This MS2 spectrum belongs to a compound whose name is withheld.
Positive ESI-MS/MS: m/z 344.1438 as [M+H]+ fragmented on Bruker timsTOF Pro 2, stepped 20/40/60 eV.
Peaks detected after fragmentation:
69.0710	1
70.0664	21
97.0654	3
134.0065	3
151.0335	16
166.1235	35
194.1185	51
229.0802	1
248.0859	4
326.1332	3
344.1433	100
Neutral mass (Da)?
343.1354
Substructure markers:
70.0664 = pyrrolinium (proline/pyrrolidine immonium)
State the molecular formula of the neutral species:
C18H21N3O2S
How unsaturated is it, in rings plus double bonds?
10
What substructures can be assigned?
amide; pyridine; pyrrolidine; thiophene
Structural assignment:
O=C(Nc1nccc2sccc12)C1CCCN1C(=O)C1CCCC1
